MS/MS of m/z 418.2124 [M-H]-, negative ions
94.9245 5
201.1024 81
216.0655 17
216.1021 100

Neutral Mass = 419.2209
Formula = C25H29N3O3
Fragments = 216.1021 C13H14NO2-; 216.0655 C12H10NO3-; 201.1024 C12H13N2O-
Name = 1-(3-CYCLOBUTANEAMIDOPHENYL)-5-OXO-N-[4-(PROPAN-2-YL)PHENYL]PYRROLIDINE-3-CARBOXAMIDE
Smiles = CC(C)c1ccc(NC(=O)C2CC(=O)N(c3cccc(NC(=O)C4CCC4)c3)C2)cc1
Instrument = Orbitrap ID-X
Collision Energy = NCE 20
